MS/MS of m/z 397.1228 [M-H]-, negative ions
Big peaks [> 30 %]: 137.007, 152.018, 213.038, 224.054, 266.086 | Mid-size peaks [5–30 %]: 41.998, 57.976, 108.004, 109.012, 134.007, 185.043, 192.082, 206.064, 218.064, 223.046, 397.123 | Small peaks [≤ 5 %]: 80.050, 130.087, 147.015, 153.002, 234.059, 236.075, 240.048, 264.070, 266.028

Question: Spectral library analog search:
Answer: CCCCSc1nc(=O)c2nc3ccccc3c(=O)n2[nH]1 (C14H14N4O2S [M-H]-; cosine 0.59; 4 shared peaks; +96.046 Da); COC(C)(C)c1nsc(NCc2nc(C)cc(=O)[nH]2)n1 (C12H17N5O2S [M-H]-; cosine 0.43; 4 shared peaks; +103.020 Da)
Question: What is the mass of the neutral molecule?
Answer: 398.1300
Question: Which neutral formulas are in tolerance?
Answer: C21H22N2O4S (+0.1 ppm), C11H20F2N8O4S (+1.1 ppm), C19H24FO6P (+1.6 ppm), C19H27O5PS (-4.0 ppm), C26H19FO3 (-4.4 ppm); 87 CHNOPSFCl formulas within 5 ppm
Question: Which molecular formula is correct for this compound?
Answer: C21H22N2O4S
Question: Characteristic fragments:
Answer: 41.998 = cyanate
Question: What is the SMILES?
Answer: O=C(C(c1ccccc1)n1sc2ccccc2c1=O)N1CC(CO)C(CO)C1
Question: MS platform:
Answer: Orbitrap ID-X, MSn scans merged into one pseudo-MS2
Question: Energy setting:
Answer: stepped or merged NCE 20/40/45/60
